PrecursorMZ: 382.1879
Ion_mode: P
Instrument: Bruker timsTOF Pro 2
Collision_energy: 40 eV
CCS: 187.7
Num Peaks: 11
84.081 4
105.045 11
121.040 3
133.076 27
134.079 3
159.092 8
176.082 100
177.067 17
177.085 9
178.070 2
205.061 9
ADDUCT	[M+H]+
FORMULA	C20H23N5O3
SMILES	COc1ccc(-c2noc(N3CCC(Nc4cccnc4)CC3)n2)cc1OC
